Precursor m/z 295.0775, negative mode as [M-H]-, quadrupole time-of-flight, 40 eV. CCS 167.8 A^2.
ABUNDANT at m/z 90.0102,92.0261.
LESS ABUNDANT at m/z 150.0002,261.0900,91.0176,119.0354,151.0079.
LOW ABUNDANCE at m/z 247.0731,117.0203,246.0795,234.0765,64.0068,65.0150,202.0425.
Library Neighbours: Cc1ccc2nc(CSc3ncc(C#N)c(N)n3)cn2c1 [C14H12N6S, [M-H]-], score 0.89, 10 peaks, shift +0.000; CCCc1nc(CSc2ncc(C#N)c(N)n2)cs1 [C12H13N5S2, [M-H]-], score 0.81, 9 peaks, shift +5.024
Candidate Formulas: C14H12N6S (+1.2 ppm), C11H13FN6OS (-2.6 ppm), C11H10F2N6O2 (+4.9 ppm), C13H16N2O4S (+5.7 ppm), C11H18F2N2OS2 (+6.5 ppm); 46 CHNOPSFCl formulas within 10 ppm
Formula: C14H12N6S
Precursor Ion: C14H11N6S-
Smiles: c1ccn2c(CSc3ncc(C#N)c(N)n3)c(C)nc2c1
